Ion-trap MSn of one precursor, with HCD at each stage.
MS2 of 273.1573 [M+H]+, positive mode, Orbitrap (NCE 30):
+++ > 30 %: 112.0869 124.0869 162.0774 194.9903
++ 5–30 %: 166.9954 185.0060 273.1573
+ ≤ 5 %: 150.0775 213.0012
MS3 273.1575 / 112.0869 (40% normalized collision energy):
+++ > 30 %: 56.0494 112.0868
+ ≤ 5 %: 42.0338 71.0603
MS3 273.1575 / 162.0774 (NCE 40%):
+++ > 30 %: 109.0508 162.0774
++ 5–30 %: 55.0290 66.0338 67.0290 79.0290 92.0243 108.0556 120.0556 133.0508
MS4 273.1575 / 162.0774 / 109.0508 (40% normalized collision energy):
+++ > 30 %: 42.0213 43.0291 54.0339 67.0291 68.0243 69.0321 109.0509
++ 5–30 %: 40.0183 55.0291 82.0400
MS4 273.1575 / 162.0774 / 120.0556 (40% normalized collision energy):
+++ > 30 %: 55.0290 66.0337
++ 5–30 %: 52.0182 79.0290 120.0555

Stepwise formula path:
C12H17N8+, minus C7H7N5 gives C5H10N3+
C12H17N8+, minus C5H9N3 gives C7H8N5+, minus C3H3N gives C4H5N4+
C12H17N8+, minus C5H9N3 gives C7H8N5+, minus CH2N2 gives C6H6N3+
1. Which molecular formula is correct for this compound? C12H16N8
2. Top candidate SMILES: Cc1cc(NCCc2nnc(C)n2C)n2ncnc2n1
